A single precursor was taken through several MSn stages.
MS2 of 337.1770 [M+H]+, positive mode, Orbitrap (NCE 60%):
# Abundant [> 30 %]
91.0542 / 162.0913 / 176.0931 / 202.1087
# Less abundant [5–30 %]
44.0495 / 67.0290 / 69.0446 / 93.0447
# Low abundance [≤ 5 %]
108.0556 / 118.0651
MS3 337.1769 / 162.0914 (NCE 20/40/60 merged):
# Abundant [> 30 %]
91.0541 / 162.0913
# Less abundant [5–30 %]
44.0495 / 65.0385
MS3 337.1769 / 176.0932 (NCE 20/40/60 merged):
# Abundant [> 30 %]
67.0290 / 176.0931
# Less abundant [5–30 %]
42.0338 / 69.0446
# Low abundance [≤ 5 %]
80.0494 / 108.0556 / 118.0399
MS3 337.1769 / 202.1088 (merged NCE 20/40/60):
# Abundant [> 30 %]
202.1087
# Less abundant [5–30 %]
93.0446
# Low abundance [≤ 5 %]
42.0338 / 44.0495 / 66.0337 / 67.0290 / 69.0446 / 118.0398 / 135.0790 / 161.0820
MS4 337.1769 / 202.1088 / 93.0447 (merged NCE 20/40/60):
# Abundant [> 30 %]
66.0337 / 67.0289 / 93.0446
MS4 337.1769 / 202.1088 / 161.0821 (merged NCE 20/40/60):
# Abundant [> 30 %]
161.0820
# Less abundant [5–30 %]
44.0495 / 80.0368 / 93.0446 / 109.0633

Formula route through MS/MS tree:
C18H21N6O+, minus C8H9N5 gives C10H12NO+
C18H21N6O+, minus C10H11NO gives C8H10N5+
C18H21N6O+, minus C8H9NO gives C10H12N5+, minus C5H7N3 gives C5H5N2+
C18H21N6O+, minus C8H9NO gives C10H12N5+, minus C2H3N gives C8H9N4+
FORMULA	C18H20N6O
SMILES	Cc1nc(NCCNC(=O)Cc2ccccc2)cc(-n2cccn2)n1
